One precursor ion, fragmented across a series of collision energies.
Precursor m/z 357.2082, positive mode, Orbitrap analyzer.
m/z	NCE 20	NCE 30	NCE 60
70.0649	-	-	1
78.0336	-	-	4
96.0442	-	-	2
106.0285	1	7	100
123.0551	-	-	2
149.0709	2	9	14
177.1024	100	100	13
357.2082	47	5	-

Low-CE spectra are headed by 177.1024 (C10H13N2O+); high-CE spectra are headed by 106.0285 (C6H4NO+).
{"adduct": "[M+H]+", "fragments": "177.1024 C10H13N2O+, 149.0709 C8H9N2O+, 106.0285 C6H4NO+", "formula": "C20H25FN4O", "name": "Niaprazine", "smiles": "C(=O)(NC(C)CCN1CCN(c2ccc(F)cc2)CC1)c1cccnc1"}
